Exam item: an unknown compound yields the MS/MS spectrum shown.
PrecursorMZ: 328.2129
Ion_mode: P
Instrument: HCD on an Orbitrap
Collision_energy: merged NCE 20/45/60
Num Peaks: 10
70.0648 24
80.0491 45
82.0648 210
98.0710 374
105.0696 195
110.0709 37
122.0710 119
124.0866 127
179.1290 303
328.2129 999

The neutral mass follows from [M+H]+ as 328.2129 - 1.0073 = 327.2056 Da.
Formula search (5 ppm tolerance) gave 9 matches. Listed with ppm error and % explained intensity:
C18H33NS2 +0.6 ppm, 33%
C18H25N5O -0.9 ppm, 100%
C13H25F4N5 +3.1 ppm, 42%
C15H26FN5O2 -4.4 ppm, 100%
Candidate C18H25N5O preferred (-0.9 ppm, RDBE 9); candidates such as C15H26FN5O2 achieve the same coverage only with more heteroatom kinds.
Subformula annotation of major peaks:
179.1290 C9H15N4+, loss of C9H11NO
124.0866 C6H10N3+, loss of C12H16N2O
122.0710 C6H8N3+, loss of C12H18N2O
110.0709 C5H8N3+, loss of C13H18N2O
105.0696 C8H9+, loss of C10H17N5O
98.0710 C4H8N3+, loss of C14H18N2O
82.0648 C5H8N+, loss of C13H18N4O
80.0491 C5H6N+, loss of C13H20N4O
Note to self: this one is Cc1ccc(CNC(=O)CN2CCN(c3nccn3C)CC2)cc1, C18H25N5O.
